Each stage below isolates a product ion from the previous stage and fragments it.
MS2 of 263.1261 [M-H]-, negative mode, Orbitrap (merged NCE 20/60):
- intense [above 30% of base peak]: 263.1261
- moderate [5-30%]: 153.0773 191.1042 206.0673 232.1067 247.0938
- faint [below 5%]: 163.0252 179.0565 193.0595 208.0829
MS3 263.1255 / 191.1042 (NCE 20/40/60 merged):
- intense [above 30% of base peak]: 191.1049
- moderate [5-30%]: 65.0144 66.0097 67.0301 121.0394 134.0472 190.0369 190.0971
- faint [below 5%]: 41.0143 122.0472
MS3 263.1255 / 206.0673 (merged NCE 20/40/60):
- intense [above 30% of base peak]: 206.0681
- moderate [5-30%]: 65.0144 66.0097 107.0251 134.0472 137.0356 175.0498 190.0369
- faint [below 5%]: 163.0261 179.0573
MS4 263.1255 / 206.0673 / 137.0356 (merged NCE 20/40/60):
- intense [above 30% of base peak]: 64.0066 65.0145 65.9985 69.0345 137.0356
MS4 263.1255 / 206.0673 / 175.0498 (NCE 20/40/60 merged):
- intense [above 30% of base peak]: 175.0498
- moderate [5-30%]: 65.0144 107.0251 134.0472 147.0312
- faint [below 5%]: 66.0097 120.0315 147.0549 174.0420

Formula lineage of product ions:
C11H15N6O2-, minus C3H4O2 gives C8H11N6-
C11H15N6O2-, minus C3H7N gives C8H8N5O2-, minus CH3O gives C7H5N5O-
1. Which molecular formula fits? C11H16N6O2
2. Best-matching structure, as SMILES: COCc1cc(=O)n2[nH]c(N3CCNCC3)nc2n1
